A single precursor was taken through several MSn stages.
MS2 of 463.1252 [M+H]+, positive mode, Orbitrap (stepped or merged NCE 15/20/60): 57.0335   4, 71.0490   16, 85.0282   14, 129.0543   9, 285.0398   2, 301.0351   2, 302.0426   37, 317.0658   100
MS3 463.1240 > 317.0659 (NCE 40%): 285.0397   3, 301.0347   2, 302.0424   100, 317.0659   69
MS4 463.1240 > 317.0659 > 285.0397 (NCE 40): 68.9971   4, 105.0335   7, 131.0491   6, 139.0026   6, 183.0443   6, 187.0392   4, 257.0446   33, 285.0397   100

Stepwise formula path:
C22H23O11+ -(C6H10O4)-> C16H13O7+ -(CH4O)-> C15H9O6+
{"formula": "C22H22O11", "smiles": "COc1cc(O)c2c(=O)c(OC3OC(C)C(O)C(O)C3O)c(-c3ccc(O)cc3)oc2c1O"}
